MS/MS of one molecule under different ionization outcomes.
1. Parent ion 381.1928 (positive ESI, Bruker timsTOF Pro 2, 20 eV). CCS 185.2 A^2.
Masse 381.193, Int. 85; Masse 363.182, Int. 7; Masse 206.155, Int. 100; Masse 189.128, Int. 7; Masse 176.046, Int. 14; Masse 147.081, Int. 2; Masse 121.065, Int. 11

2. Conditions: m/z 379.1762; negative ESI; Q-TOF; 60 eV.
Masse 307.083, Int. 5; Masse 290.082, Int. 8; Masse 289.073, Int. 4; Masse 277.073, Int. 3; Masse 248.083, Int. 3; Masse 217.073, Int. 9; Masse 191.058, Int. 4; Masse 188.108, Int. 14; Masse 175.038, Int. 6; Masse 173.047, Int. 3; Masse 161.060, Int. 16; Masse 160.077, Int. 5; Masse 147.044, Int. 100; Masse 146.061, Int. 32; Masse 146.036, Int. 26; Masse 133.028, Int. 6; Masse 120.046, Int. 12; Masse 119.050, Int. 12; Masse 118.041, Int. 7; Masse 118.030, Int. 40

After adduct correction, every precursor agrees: 380.1855 from 381.1928 as [M+H]+; 380.1835 from 379.1762 as [M-H]-.
Q: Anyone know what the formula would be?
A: C21H24N4O3
Q: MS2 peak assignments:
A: from the [M-H]- precursor, 188.108 C12H14NO-, 161.060 C10H9O2-, 147.044 C9H7O2-, 146.061 C9H8NO-, 146.036 C7H4N3O-
Q: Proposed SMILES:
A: COc1ccc(C2CCCCCN2C(=O)c2cnc3c(cnn3C)c2O)cc1
